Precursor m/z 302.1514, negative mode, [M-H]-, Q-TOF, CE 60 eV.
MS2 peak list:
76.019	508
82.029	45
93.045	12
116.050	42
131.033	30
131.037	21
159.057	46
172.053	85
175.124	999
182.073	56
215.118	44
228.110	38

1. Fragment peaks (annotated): 182.073 C11H8N3-; 175.124 C11H15N2-; 172.053 C9H6N3O-; 159.057 C9H7N2O-; 76.019 C5H2N-
2. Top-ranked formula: C16H21N3O3
3. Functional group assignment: carboxylic acid; amide; pyridine
4. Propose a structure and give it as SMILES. C1CCCCN(c2ccc(C(=O)NC3(C(=O)O)CC3)cn2)C1
5. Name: 1-[6-(azepan-1-yl)pyridine-3-amido]cyclopropane-1-carboxylic acid
